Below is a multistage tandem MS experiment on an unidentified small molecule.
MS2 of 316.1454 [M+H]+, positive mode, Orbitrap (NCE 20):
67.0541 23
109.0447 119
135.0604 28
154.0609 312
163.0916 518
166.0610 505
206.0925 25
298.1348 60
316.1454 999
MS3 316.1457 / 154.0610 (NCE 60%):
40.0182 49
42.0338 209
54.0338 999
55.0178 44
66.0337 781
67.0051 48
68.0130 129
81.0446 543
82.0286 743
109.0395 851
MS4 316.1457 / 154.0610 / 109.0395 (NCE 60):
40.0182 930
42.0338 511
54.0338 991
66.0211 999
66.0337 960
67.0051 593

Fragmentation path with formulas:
C17H19FN3O2+, minus C11H11F gives C6H8N3O2+, minus CH3NO gives C5H5N2O+
Formula: C17H18FN3O2
Smiles: C(c1cccc(F)c1)C1CCCN1C(=O)c1ccnc(OC)n1
